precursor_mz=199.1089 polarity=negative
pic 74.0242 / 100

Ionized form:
[M-H]-
Neutral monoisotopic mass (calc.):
200.1161
Molecular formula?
C9H16N2O3
Interpret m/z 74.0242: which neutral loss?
C7H11NO
Any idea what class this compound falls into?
Organic acids and derivatives > Carboxylic acids and derivatives
Groups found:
carboxylic acid, urea
Name:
N-[(CYCLOHEXYLAMINO)CARBONYL]GLYCINE
Connectivity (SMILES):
O=C(O)CNC(=O)NC1CCCCC1
Which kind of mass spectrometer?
Orbitrap ID-X
Collision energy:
60% (normalized)
